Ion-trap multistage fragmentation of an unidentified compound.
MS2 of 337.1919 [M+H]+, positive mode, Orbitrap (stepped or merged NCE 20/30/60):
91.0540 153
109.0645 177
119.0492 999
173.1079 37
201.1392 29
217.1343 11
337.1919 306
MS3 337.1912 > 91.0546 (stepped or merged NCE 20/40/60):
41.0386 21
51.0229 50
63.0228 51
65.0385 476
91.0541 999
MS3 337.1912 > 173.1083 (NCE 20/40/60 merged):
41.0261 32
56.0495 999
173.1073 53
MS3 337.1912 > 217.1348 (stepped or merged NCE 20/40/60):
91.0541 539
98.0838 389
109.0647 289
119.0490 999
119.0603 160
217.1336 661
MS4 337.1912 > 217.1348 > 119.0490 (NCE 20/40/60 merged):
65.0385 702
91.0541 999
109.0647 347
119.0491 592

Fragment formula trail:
C21H25N2O2+ -(C14H18N2O2)-> C7H7+
C21H25N2O2+ -(C10H12O2)-> C11H13N2+
C21H25N2O2+ -(C8H8O)-> C13H17N2O+ -(C5H10N2)-> C8H7O+
Formula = C21H24N2O2
Smiles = Cc1cccc(C(=O)N2CCCN(C(=O)c3cccc(C)c3)CC2)c1
